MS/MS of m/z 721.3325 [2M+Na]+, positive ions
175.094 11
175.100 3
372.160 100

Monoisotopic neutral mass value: 349.1714
Formula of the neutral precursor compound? C17H21F2N5O
What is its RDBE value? 9
List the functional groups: urea; benzene ring; pyrrolidine; aryl fluoride
Structure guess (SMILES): CC(CNC(=O)N1CCCC1c1nncn1C)c1ccc(F)c(F)c1
MS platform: Bruker timsTOF Pro 2
Which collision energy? 60 eV
Collision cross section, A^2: 250.0
